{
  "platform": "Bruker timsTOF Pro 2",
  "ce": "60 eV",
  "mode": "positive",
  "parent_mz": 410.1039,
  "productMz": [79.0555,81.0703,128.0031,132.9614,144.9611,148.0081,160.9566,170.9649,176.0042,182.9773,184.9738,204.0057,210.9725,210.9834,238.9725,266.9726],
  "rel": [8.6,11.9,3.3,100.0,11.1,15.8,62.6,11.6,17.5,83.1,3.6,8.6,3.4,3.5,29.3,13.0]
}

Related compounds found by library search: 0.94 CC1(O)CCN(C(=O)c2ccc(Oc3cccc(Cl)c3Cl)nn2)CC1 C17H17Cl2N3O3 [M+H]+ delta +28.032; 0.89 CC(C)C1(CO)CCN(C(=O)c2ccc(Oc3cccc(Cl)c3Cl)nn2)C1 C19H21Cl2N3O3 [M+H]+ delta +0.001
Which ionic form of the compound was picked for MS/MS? [M+H]+
Anyone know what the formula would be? C19H21Cl2N3O3
Total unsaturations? 10
Inferred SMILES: CC1(CCCO)CCCN1C(=O)c1ccc(Oc2cccc(Cl)c2Cl)nn1
